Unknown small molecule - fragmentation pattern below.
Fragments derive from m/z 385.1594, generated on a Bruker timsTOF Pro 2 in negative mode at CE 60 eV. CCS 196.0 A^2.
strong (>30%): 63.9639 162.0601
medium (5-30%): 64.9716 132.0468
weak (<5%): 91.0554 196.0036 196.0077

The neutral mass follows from [M-H]- as 385.1594 + 1.0073 = 386.1667 Da.
Formula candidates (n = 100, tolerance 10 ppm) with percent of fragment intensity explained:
C21H26N2O3S +0.7 ppm, 100%
C11H24F2N8O3S +1.7 ppm, 99%
C18H27FN2O4S -2.3 ppm, 99%
C15H27N6O2PS +3.4 ppm, 99%
Tied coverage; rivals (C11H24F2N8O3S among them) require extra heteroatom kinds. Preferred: C21H26N2O3S, +0.7 ppm, RDBE 10.
So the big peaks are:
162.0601 C6H12NO2S-, loss of C15H13NO
132.0468 C8H6NO-, loss of C13H19NO2S
64.9716 HO2S-, loss of C21H24N2O
63.9639 O2S-, loss of C21H25N2O
Substructure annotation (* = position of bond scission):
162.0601 *S(=O)(=O)N1CCCCCC1
132.0468 *CNC(=O)c1cccc(*)c1
On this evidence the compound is 3-(azepane-1-sulfonyl)-N-(2-phenylethyl)benzamide (C21H26N2O3S), SMILES O=C(NCCc1ccccc1)c1cccc(S(=O)(=O)N2CCCCCC2)c1.
